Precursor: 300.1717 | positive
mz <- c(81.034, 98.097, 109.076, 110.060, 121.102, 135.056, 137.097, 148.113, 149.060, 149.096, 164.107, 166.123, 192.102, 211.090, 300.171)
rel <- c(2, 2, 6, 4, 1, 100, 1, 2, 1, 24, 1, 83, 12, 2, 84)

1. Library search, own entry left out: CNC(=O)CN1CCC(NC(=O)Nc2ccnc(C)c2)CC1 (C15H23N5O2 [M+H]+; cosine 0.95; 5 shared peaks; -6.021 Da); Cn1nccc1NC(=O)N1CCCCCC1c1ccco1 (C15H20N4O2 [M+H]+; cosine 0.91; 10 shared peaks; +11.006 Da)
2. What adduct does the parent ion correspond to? [M+H]+
3. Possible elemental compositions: C9H23ClFN7O (+2.5 ppm), C17H21N3O2 (+3.5 ppm), C14H25N3O2S (-7.8 ppm), C12H19F2N7 (-8.6 ppm); 22 CHNOPSFCl formulas within 10 ppm
4. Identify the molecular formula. C17H21N3O2
5. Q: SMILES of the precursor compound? Cc1cnccc1NC(=O)N1CCC(C)CC1c1ccco1
6. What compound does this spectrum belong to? 2-(furan-2-yl)-4-methyl-N-(3-methylpyridin-4-yl)piperidine-1-carboxamide
7. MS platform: Bruker timsTOF Pro 2
8. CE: 20 eV
9. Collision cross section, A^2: 172.2
